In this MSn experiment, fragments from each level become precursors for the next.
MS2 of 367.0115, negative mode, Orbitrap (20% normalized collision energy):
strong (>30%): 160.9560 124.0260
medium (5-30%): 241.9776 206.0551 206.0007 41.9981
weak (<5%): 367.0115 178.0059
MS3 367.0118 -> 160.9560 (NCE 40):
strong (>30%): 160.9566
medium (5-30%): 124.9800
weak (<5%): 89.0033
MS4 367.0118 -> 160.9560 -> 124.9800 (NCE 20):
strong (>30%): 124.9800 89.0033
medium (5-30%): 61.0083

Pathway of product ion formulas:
C13H9Cl2N6O3- -(C7H6N6O2)-> C6H3Cl2O- -(ClH)-> C6H2ClO-
- Note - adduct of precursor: [M-H]-
- Molecular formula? C13H10Cl2N6O3
- Resolved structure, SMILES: O=C(NCc1nn[nH]n1)c1cc(COc2c(Cl)cccc2Cl)on1
